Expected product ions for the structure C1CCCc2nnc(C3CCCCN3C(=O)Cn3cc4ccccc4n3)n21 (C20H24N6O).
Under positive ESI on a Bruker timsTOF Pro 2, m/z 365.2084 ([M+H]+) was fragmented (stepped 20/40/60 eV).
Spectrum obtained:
84.082:9% 103.055:8% 124.087:66% 131.061:61% 136.088:12% 159.056:10% 164.082:12% 207.161:9% 247.156:41% 248.138:15% 282.136:16% 365.209:100%
Ion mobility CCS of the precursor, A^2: 186.8
